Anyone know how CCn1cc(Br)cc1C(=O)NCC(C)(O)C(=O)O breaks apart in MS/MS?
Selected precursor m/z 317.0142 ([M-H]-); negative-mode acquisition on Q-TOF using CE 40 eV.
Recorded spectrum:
Abundant: m/z 143.945 [C4H3BrN-], 242.977 [C8H8BrN2O2-]
Less abundant: m/z 271.009 [C10H12BrN2O2-], 98.025 [C4H4NO2-], 186.952 [C5H4BrN2O-], 78.919 [Br-], 317.015 [C11H14BrN2O4-]
Low abundance: m/z 165.998
Collision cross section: 166.6
